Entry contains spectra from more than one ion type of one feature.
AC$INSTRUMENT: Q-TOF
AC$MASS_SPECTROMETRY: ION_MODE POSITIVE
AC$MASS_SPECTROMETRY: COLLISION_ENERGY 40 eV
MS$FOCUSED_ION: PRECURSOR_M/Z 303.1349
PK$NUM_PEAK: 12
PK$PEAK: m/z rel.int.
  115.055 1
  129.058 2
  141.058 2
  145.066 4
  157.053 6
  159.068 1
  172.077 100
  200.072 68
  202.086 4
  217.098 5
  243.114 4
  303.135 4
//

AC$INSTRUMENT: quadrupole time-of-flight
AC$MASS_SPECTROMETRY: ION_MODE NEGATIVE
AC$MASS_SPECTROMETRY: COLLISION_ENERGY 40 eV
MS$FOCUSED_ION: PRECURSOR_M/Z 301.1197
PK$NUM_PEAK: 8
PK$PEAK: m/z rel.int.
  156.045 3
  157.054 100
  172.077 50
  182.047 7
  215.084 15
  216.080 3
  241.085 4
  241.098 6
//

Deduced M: 302.1276 from 303.1349 as [M+H]+; 302.1270 from 301.1197 as [M-H]-.
What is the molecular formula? C16H18N2O4
Write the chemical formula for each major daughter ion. from the [M+H]+ precursor, 243.114 C14H15N2O2+, 217.098 C12H13N2O2+, 200.072 C12H10NO2+, 172.077 C11H10NO+, 157.053 C10H7NO+
Proposed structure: COc1ccc2cc(C(=O)NC(C)CC(=O)O)c(C)nc2c1
